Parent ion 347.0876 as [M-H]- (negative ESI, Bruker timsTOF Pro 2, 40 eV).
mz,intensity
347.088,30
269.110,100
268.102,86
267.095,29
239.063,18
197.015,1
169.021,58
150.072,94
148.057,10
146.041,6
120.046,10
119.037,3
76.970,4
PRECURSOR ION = C17H16FN2O3S-
FORMULA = C17H17FN2O3S
SMILES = CS(=O)(=O)Nc1ccc(C(=O)N2CCCc3cc(F)ccc32)cc1
